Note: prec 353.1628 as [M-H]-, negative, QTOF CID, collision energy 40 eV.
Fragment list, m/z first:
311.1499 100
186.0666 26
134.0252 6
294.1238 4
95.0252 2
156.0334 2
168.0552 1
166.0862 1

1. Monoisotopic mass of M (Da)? 354.1692
2. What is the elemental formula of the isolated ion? C19H21N4O3-
3. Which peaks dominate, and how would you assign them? 311.1499 C17H19N4O2-, 186.0666 C10H8N3O-, 134.0252 C7H4NO2-
4. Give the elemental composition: C19H22N4O3
5. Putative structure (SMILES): CC(=O)NC(C(=O)Nc1ccc(Oc2cnccn2)cc1)C1CCCC1
